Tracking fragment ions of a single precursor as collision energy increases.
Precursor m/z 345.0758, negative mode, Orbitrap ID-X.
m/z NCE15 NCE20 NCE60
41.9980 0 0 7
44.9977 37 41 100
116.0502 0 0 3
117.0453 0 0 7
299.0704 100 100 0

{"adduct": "[M+HCOO]-", "fragments": "299.0704 C15H12ClN4O-", "formula": "C15H13ClN4O", "smiles": "c1cc(Cl)cc(C(=O)NCc2ccc3c(c2)nnn3C)c1", "name": "3-CHLORO-N-[(1-METHYL-1H-1,2,3-BENZOTRIAZOL-5-YL)METHYL]BENZAMIDE"}
